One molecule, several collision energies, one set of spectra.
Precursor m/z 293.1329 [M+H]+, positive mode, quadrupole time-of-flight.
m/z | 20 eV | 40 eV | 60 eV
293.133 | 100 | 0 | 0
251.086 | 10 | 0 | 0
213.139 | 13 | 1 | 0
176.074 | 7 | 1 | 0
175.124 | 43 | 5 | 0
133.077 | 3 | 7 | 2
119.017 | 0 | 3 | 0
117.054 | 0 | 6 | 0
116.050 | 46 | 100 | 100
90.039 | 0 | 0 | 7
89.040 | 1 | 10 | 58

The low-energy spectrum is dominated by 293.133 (C15H21N2O2S+), the high-energy spectrum by 116.050 (C8H6N+).
Question: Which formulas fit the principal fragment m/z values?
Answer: 251.086 C12H15N2O2S+; 213.139 C14H17N2+; 175.124 C11H15N2+; 116.050 C8H6N+; 89.040 C7H5+
Question: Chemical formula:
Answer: C15H20N2O2S
Question: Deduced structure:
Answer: CCCN(Cc1ccccc1C#N)C1CCS(=O)(=O)C1
